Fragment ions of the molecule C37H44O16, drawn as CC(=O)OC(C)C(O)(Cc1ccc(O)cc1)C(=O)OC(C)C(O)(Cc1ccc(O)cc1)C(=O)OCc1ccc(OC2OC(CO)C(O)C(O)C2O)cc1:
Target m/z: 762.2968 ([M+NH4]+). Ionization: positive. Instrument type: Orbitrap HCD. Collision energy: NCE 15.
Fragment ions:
{107.049, 1000} "C7H7O+"; {213.092, 22}; {459.166, 200} "C24H27O9+"
{565.207, 125} "C31H33O10+"
